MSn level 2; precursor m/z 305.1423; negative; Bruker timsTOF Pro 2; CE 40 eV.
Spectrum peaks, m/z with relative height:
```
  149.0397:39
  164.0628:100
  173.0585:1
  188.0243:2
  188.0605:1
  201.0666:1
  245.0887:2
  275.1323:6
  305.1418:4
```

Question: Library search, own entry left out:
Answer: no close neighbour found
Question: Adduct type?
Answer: [M-H]-
Question: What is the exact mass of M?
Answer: 306.1492
Question: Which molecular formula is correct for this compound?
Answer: C15H19FN4O2
Question: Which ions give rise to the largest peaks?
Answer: 275.1323 C14H16FN4O-; 164.0628 C8H7FN3-
Question: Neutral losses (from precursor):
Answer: CH2O (formaldehyde) to 275.1323
Question: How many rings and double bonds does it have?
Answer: 8
Question: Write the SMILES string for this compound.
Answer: CCN1CCOCC1C(=O)Nc1nc2cc(F)ccc2n1C
Question: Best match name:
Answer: 4-ethyl-N-(5-fluoro-1-methyl-1H-1,3-benzodiazol-2-yl)morpholine-3-carboxamide
